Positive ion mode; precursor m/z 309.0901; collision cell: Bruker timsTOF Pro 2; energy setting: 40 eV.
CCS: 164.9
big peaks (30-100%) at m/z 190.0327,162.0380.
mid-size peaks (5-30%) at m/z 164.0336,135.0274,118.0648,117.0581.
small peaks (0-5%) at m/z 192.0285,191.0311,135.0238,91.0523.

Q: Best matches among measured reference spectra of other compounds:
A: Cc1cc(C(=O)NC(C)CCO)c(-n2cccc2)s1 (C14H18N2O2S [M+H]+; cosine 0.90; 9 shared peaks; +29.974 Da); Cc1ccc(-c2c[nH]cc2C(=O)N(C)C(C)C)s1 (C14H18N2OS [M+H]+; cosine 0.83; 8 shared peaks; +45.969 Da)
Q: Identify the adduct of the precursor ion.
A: [M+H]+
Q: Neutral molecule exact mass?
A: 308.0831
Q: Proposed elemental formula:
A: C14H16N2O4S
Q: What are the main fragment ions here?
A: 190.0327 C10H8NOS+, 162.0380 C9H8NS+
Q: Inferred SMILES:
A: COC(=O)C(CO)NC(=O)c1cc(C)sc1-n1cccc1
